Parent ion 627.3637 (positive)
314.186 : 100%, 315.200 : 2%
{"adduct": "[2M+H]+", "formula": "C18H23N3O2", "precursor_ion": "C36H47N6O4+", "fragments": "314.186 C18H24N3O2+", "instrument": "Bruker timsTOF Pro 2", "collision_energy": "20 eV", "ccs": "252.8"}
